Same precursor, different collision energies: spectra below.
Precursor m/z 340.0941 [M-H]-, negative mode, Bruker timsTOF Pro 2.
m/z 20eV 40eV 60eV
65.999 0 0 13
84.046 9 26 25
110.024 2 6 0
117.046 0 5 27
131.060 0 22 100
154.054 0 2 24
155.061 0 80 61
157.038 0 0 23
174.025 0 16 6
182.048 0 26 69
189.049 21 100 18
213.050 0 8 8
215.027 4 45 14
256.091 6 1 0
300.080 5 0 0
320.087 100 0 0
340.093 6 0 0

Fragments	320.087 C15H15FN3O2S-; 189.049 C10H9N2S-; 84.046 C4H6NO-
Formula	C15H17F2N3O2S
Smiles	Cc1ccc(-c2ncccc2NC(=O)N(CCO)CC(F)F)s1
